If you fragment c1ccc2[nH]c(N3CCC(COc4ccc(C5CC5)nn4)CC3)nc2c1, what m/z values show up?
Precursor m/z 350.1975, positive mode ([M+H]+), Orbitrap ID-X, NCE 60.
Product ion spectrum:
81.070 74 C6H9+
134.071 181 C7H8N3+
146.071 510 C8H8N3+
160.087 126 C9H10N3+
169.076 75 C11H9N2+
172.087 76 C10H10N3+
186.102 167 C11H12N3+
214.134 999 C13H16N3+
